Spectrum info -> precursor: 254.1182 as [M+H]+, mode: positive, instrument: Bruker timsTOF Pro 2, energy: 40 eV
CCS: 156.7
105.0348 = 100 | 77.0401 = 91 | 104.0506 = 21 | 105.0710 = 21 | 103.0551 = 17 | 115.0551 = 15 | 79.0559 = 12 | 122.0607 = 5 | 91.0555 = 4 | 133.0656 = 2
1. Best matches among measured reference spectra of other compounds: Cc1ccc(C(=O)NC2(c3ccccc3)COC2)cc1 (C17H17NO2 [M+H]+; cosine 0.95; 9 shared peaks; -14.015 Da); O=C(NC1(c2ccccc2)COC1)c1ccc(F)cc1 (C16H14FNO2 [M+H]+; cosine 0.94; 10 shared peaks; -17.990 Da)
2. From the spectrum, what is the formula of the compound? C16H15NO2
3. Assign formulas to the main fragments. 105.0348 C7H5O+, 104.0506 C7H6N+, 77.0401 C6H5+
4. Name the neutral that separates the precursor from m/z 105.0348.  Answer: C9H11NO
5. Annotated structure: O=C(NC1(c2ccccc2)COC1)c1ccccc1
6. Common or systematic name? N-(3-phenyloxetan-3-yl)benzamide
